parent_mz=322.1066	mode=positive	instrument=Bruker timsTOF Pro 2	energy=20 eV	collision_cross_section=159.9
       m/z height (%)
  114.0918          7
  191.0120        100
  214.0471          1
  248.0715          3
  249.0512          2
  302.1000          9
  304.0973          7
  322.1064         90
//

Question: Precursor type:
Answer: [M+H]+
Question: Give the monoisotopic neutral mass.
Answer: 321.0988
Question: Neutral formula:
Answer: C14H15F4NO3
Question: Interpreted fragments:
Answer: 304.0973 C14H14F4NO2+, 302.1000 C14H15F3NO3+, 191.0120 C8H3F4O+, 114.0918 C6H12NO+
Question: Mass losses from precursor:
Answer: H2O (water) to 304.0973, FH (hydrogen fluoride) to 302.1000
Question: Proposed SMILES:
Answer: CC1COC(CO)CN1C(=O)c1ccc(F)cc1C(F)(F)F
Question: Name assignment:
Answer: {4-[4-fluoro-2-(trifluoromethyl)benzoyl]-5-methylmorpholin-2-yl}methanol
